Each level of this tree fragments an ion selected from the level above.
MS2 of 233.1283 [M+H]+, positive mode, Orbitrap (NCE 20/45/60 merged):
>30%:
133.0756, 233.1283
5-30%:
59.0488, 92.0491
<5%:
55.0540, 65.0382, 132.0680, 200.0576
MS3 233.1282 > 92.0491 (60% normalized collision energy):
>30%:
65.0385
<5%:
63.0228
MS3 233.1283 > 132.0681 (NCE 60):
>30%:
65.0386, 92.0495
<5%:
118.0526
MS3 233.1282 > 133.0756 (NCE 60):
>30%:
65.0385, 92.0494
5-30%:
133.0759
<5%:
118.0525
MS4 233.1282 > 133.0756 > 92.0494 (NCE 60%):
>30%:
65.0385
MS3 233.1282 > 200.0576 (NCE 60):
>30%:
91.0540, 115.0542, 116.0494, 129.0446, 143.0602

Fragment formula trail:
C13H17N2O2+ -(C5H9O2)-> C8H8N2+
C13H17N2O2+ -(C5H8O2)-> C8H9N2+ -(C2H3N)-> C6H6N+
C13H17N2O2+ -(C2H9)-> C11H8N2O2+
{"formula": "C13H16N2O2", "smiles": "Cc1nc2ccccc2n1C(C(=O)O)C(C)C"}
